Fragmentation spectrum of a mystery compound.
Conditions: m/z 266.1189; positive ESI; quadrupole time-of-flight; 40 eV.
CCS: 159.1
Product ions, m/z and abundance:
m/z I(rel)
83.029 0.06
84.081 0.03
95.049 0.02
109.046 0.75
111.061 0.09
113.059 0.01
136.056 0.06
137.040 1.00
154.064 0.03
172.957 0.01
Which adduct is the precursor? [M+H]+. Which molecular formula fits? C14H16FNO3. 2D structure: Cc1cc(C(=O)NC(C)(C(=O)O)C2CC2)ccc1F. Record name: 2-cyclopropyl-2-[(4-fluoro-3-methylphenyl)formamido]propanoic acid.
